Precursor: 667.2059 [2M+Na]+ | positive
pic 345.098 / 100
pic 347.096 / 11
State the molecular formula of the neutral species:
C16H19ClN2O3
MS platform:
Bruker timsTOF Pro 2
Which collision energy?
20 eV
Collision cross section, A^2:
244.1
